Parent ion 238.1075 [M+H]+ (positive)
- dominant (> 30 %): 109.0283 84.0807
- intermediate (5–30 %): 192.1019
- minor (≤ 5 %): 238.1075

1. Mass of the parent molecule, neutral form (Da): 237.1001
2. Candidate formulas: C12H15NO4 (+0.5 ppm), C10H17F2NOS (+1.4 ppm), C7H16ClN5O2 (+4.1 ppm), C9H16FNO5 (-4.3 ppm), C6H16N5O3P (+4.8 ppm)
3. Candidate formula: C12H15NO4
4. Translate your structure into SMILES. Cc1occc1C(=O)NC1(C(=O)O)CCCC1
5. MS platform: Orbitrap ID-X
6. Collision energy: 20% (normalized)
